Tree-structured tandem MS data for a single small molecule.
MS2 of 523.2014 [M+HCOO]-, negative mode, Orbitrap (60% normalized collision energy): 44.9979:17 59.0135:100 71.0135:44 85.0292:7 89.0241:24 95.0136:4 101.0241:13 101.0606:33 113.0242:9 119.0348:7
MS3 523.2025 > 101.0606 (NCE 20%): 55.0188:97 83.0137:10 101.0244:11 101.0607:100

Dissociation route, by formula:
C22H35O14- -(C17H26O12)-> C5H9O2-
{"formula": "C21H34O12", "smiles": "CC(C)CC(=O)OC1OC=C(COC2OC(CO)C(O)C(O)C2O)C2CC(O)C(O)(CO)C12", "name": "Kanokoside B", "main_family": "Adoxaceae"}
